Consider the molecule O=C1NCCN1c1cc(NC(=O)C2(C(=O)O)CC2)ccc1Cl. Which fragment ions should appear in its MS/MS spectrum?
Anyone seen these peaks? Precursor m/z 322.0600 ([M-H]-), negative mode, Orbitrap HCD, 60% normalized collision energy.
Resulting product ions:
Major (30-100%): 41.9981 [CNO-] / 146.0356 [C7H4N3O-] / 174.0668 [C9H8N3O-] / 210.0435 [C9H9ClN3O-] | Moderate (5-30%): 104.0376 [C6H4N2-] / 131.0610 [C8H7N2-] / 167.0375 [C8H8ClN2-] / 187.0871 [C11H11N2O-]
